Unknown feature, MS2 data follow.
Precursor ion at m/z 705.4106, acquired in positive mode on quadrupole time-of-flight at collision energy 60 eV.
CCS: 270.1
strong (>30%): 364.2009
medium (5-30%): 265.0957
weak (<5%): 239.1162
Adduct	[2M+Na]+
Neutral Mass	341.2103
Fragments	265.0957 C14H14N2NaO2+; 239.1162 C13H16N2NaO+
Formula	C20H27N3O2
Rdbe	9
Groups	amide; urea; benzene ring
Smiles	O=C(NCC(=O)N1CCC=C(c2ccccc2)C1)NC1CCCCC1
